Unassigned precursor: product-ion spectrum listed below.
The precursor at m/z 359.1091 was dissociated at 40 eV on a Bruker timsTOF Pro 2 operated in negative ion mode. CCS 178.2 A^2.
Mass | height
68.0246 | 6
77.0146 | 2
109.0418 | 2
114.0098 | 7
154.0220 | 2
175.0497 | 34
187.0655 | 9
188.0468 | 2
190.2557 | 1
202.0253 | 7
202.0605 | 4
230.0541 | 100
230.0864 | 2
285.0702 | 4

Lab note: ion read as [M+HCOO]-, so M = 359.1091 - 44.9982 = 314.1109 Da.
Taking C12H13F3N6O from the 51 candidates at 10 ppm (+1.9 ppm error, RDBE 8).
Main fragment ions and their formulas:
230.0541 C9H7F3N3O-, loss of C4H7N3O2
202.0605 C8H7F3N3-, loss of C5H7N3O3
175.0497 C7H6F3N2-, loss of C6H8N4O3
68.0246 C2H2N3-, loss of C11H12F3N3O3
Fragment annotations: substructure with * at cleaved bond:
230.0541 *C1(O)CCN(c2nccc(C(F)(F)F)n2)C1
202.0605 *CCN(C*)c1nccc(C(F)(F)F)n1
68.0246 *n1ccnn1
Output: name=3-[(1H-1,2,3-triazol-1-yl)methyl]-1-[4-(trifluoromethyl)pyrimidin-2-yl]pyrrolidin-3-ol; formula=C12H13F3N6O; smiles=OC1(Cn2ccnn2)CCN(c2nccc(C(F)(F)F)n2)C1
